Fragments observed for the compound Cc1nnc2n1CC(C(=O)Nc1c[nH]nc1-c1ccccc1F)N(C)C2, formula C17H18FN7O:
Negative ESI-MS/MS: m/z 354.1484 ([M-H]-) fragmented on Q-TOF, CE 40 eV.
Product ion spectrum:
BIG PEAKS [>30%] at m/z 95.0478 123.0665 [C5H7N4-] 137.0824 [C6H9N4-] 151.0993 [C7H11N4-] 184.0517 [C10H6N3O-] 239.0928 [C13H11N4O-].
MID-SIZE PEAKS [5-30%] at m/z 96.0567 [C4H6N3-] 102.0341 107.0358 [C4H3N4-] 118.0292 125.0826 [C5H9N4-] 156.0569 [C9H6N3-] 183.0383 183.0436 202.0426 [C10H5FN3O-] 276.0883 [C15H10N5O-] 290.1059 [C16H12N5O-] 291.1118 [C16H13N5O-] 306.1380 318.1131 [C16H12N7O-].
Collision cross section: 196.7
